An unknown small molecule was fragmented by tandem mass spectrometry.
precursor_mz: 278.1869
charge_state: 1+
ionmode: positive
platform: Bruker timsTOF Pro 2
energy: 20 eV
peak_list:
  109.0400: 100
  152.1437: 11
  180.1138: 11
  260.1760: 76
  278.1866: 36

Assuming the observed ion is [M+H]+, M is 278.1869 - 1.0073 = 277.1796 Da.
Even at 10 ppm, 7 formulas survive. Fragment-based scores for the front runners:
C15H23N3O2 +2.2 ppm, 100%
C10H24ClN7 +5.2 ppm, 61%
C8H20FN9O +7.7 ppm, 6%
Note: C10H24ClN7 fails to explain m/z 260.1760, but C15H23N3O2 accounts for it as C15H22N3O+.
C15H23N3O2 accounts for the largest share of fragment intensity and is selected (+2.2 ppm, RDBE 6).
Assign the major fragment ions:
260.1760 C15H22N3O+, loss of water (H2O)
180.1138 C9H14N3O+, loss of C6H10O
152.1437 C10H18N+, loss of C5H6N2O2
109.0400 C5H5N2O+, loss of C10H19NO
ID: Cn1cc(C(=O)N2CC(C)(C)OC3(CCCC3)C2)cn1  FORMULA: C15H23N3O2
